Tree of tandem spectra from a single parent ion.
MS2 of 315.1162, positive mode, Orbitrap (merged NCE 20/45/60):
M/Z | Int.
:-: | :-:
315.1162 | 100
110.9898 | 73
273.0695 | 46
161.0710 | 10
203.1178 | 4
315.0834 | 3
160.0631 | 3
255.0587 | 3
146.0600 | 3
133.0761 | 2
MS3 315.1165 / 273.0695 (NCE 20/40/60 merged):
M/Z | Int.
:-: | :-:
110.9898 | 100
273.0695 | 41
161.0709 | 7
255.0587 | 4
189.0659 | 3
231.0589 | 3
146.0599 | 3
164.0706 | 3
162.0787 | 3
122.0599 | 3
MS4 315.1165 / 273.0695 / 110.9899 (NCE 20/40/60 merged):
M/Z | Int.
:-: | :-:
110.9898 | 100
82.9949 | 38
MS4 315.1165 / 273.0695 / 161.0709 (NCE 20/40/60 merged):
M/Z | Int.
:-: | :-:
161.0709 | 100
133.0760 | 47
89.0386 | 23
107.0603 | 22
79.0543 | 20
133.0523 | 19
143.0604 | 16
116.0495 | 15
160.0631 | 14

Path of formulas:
C17H19N2O2S+, minus C3H6 gives C14H13N2O2S+, minus C9H10N2O gives C5H3OS+
C17H19N2O2S+, minus C3H6 gives C14H13N2O2S+, minus C5H4OS gives C9H9N2O+
{"adduct": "[M+H]+", "formula": "C17H18N2O2S", "smiles": "O=C1CCc2cc(NC(=O)c3cccs3)ccc2N1CCC"}
